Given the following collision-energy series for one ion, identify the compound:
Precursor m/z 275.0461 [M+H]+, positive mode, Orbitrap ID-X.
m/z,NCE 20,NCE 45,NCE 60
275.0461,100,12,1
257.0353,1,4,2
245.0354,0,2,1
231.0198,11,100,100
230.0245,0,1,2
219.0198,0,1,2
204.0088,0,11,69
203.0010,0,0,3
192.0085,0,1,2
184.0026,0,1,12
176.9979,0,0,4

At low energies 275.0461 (C11H10F3N2OS+) dominates the spectrum; 231.0198 (C9H6F3N2S+) does so at high energies.
formula: C11H9F3N2OS
smiles: OC1CN(c2nc3cc(C(F)(F)F)ccc3s2)C1
